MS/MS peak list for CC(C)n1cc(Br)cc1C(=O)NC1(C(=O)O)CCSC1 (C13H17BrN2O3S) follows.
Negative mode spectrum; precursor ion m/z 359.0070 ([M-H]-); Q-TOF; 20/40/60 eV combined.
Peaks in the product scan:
78.919 : 11; 143.946 : 65; 226.983 : 39; 269.030 : 100; 315.016 : 3; 359.008 : 20
